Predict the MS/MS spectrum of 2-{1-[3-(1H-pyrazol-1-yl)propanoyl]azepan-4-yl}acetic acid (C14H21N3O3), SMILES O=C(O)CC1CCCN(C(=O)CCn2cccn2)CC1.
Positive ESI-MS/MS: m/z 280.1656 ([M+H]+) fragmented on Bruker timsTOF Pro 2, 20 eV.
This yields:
212.129:100[C11H18NO3+] 123.056:64[C6H7N2O+] 280.166:43[C14H22N3O3+] 140.108:27[C8H14NO+] 194.119:16[C11H16NO2+]
